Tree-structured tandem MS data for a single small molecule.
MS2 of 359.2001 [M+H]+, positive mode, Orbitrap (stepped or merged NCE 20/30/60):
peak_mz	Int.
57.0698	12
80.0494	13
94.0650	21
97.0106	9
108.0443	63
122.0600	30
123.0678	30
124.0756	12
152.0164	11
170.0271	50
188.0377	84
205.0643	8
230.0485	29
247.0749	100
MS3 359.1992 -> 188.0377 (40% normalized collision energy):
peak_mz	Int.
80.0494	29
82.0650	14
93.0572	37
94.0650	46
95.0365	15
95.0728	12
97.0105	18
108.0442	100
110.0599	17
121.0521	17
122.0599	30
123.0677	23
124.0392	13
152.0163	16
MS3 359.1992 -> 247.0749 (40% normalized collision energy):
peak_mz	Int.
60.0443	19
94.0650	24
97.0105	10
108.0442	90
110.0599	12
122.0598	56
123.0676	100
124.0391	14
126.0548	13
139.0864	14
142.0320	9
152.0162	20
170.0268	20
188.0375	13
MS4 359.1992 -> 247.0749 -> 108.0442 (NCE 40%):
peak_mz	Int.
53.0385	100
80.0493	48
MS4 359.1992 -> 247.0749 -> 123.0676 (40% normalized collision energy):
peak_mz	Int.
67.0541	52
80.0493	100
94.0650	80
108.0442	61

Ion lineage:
C17H31N2O4S+ -(C10H21NO)-> C7H10NO3S+
C17H31N2O4S+ -(C8H16)-> C9H15N2O4S+ -(C3H9NO3S)-> C6H6NO+
C17H31N2O4S+ -(C8H16)-> C9H15N2O4S+ -(C2H6NO3S)-> C7H9NO+
1. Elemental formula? C17H30N2O4S
2. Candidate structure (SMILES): C(C)(=O)N1CC2(C1)C(C(=O)NC(C)(C)CC(C)(C)C)CCS2(=O)=O
